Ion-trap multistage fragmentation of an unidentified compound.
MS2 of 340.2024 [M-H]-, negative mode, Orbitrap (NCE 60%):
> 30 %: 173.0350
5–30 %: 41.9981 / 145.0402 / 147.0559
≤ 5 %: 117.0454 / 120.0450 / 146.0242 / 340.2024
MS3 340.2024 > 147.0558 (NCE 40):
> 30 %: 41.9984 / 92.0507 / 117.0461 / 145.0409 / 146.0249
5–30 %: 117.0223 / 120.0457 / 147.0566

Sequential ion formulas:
C20H26N3O2- -(C12H19NO)-> C8H7N2O-
Formula: C20H27N3O2
Smiles: O=C1NCc2c(NC(=O)N3CCCC4(CCCCC4)CC3)cccc21
